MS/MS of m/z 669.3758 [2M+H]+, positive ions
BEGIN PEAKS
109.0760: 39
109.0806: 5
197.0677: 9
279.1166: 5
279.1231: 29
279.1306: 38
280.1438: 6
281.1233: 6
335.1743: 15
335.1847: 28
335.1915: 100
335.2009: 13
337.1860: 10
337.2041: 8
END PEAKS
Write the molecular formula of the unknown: C17H26N4OS
Which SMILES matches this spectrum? Cc1ccc(CNC(=O)NC(C)c2cn(C(C)(C)C)nc2C)s1
Instrument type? Bruker timsTOF Pro 2
Collision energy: 20/40/60 eV combined
